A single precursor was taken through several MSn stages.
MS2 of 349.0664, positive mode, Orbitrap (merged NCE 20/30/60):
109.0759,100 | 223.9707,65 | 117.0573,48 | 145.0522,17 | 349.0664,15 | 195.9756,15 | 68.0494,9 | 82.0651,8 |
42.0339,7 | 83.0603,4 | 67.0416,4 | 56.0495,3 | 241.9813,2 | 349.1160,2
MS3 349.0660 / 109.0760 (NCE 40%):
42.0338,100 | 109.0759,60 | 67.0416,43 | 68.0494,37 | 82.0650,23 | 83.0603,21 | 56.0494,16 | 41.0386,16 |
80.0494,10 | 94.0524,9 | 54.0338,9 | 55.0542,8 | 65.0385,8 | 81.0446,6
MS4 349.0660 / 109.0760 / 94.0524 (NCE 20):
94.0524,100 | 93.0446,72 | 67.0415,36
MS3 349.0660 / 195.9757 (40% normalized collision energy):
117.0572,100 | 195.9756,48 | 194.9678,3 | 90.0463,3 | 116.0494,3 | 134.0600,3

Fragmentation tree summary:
C15H18BrN4O+, minus C9H9BrN2O gives C6H9N2+, minus CH3 gives C5H6N2+
C15H18BrN4O+, minus C7H11N3O gives C8H7BrN+
adduct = [M+H]+
formula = C15H17BrN4O
smiles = Cn1cc(CCNC(=O)c2cc(Br)cnc2C2CC2)cn1
